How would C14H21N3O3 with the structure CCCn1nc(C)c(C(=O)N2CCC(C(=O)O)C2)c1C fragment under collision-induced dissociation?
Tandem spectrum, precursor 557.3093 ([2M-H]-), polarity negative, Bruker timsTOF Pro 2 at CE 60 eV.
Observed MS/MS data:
Ion m/z = 278.1509,234.1614,180.1139,137.1083
Abundance = 484,1000,387,468
CCS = 232.7
